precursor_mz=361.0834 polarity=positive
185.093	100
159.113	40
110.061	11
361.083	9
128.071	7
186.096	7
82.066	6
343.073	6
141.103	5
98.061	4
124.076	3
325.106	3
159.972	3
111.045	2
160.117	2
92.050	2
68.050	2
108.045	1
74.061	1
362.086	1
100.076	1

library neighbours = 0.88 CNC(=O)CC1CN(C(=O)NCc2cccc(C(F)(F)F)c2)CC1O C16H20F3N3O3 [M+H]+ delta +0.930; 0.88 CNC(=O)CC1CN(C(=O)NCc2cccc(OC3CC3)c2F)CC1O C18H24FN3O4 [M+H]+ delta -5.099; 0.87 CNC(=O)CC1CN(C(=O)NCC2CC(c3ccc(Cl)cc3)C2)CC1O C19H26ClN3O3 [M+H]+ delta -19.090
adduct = [M+H]+
formula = C14H18Cl2N4O3
fragments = 343.073 C14H17Cl2N4O2+, 185.093 C8H13N2O3+, 159.113 C7H15N2O2+, 141.103 C7H13N2O+, 128.071 C6H10NO2+, 110.061 C6H8NO+, 98.061 C5H8NO+, 82.066 C5H8N+
groups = amide; alcohol; urea; pyridine; pyrrolidine; aryl chloride
smiles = CNC(=O)CC1CN(C(=O)NCc2c(Cl)cncc2Cl)CC1O
instrument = Bruker timsTOF Pro 2
collision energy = stepped 20/40/60 eV
ccs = 178.2
